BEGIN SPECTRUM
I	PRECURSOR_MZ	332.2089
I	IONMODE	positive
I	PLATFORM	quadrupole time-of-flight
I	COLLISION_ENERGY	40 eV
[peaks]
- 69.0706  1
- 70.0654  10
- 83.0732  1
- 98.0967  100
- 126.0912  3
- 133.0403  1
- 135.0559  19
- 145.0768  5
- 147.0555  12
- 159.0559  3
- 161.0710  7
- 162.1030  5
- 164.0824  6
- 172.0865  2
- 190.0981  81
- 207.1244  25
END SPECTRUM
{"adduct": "[M+H]+", "formula": "C17H25N5O2", "smiles": "CC1(C(=O)N2CCN(c3ncccc3C(N)=O)CC2)CCCNC1"}
